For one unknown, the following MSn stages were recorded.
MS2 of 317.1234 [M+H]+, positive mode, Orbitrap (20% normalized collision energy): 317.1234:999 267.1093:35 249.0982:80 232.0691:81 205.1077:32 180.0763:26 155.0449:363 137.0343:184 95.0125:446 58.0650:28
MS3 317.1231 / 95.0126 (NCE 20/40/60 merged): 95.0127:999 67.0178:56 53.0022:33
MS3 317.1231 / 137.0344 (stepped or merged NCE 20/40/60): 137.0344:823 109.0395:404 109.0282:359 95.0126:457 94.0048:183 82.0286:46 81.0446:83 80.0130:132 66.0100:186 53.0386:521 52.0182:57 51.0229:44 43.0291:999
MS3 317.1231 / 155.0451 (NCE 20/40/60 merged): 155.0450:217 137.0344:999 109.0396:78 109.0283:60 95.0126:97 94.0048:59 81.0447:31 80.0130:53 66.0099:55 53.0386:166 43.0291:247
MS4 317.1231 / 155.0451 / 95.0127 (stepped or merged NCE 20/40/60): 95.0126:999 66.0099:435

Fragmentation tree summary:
C15H17N4O4+, minus C10H14N4O2 gives C5H3O2+
C15H17N4O4+, minus C9H12N2O2 gives C6H5N2O2+
Assigned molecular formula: C15H16N4O4. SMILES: C1CN(C(=O)c2ccc(=O)n(C)n2)CCN1C(=O)c1ccco1.
